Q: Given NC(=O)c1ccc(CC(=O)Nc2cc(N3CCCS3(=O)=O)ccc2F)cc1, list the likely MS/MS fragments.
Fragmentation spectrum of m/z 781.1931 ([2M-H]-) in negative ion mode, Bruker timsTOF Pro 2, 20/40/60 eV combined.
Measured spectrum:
-----
390.0927: 100
134.0614: 33
-----
